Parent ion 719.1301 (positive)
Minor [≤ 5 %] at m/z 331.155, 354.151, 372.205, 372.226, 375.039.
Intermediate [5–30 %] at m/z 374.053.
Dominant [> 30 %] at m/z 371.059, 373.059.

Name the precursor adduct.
[2M+Na]+
Based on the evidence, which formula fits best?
C17H17ClN2O2S
Deduce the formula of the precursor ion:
C34H34Cl2N4NaO4S2+
Identify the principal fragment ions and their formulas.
371.059 C17H17ClN2NaO2S+
Instrument:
Bruker timsTOF Pro 2
Energy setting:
40 eV
CCS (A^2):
260.0
